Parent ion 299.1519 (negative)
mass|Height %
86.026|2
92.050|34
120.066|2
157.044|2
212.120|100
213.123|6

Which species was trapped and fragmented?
[M-H]-
Which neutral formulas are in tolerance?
C16H20N4O2 (+1.8 ppm), C13H24ClF3N2 (+3.9 ppm), C8H25ClN8S (-6.5 ppm); 26 CHNOPSFCl formulas within 10 ppm
Give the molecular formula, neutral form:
C16H20N4O2
The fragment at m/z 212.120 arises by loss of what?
C3H5NO2
Suggested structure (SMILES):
Cc1c(C2CC2)nn(-c2ccccc2)c1NC(=O)NCCO
MS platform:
Bruker timsTOF Pro 2
Energy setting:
40 eV
Collision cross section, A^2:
177.4
